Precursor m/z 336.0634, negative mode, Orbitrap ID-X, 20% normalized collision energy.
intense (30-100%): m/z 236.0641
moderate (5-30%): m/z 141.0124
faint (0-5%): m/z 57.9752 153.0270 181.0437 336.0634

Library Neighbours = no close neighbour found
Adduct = [M-H]-
Neutral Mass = 337.0697
Formula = C15H13F2N3O2S
Smiles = Cc1cc(=O)n2c(n1)SCC2CC(=O)Nc1ccc(F)c(F)c1
